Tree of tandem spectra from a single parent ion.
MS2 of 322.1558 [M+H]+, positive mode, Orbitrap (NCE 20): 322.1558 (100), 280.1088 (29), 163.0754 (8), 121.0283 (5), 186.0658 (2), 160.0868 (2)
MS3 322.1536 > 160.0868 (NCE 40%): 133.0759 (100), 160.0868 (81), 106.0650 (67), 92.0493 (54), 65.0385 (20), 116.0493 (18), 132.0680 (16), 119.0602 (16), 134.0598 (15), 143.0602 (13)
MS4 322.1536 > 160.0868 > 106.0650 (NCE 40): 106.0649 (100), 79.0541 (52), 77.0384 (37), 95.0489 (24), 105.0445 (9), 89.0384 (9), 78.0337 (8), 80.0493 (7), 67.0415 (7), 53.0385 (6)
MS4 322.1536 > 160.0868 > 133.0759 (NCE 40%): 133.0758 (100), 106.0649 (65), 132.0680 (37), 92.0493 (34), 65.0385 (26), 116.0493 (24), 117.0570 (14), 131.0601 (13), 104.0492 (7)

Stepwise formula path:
C19H20N3O2+ -(C10H10O2)-> C9H10N3+ -(C2H2N2)-> C7H8N+
C19H20N3O2+ -(C10H10O2)-> C9H10N3+ -(CHN)-> C8H9N2+
FORMULA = C19H19N3O2
SMILES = c1ccc(-c2ccn[nH]2)cc1NC(=O)c1ccc(OC(C)C)cc1
